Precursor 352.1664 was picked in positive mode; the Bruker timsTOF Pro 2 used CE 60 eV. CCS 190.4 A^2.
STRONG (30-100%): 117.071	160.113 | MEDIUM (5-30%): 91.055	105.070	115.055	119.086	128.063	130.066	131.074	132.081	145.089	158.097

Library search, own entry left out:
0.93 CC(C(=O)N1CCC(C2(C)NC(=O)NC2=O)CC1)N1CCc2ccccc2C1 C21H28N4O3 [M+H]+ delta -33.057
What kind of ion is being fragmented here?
[M+H]+
Possible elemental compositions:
C20H21N3O3 (+2.4 ppm), C10H22FN9O2S (-2.8 ppm), C18H18FN7 (-4.7 ppm), C20H21F4N (-5.4 ppm); 51 CHNOPSFCl formulas within 10 ppm
Provide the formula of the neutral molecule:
C20H21N3O3
Peak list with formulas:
160.113 C11H14N+; 117.071 C9H9+; 115.055 C9H7+; 105.070 C8H9+; 91.055 C7H7+
Which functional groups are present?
amide; lactam; tertiary amine; benzene ring
Structure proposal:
CC(C(=O)Nc1cccc2c1OCC(=O)N2)N1CCc2ccccc2C1
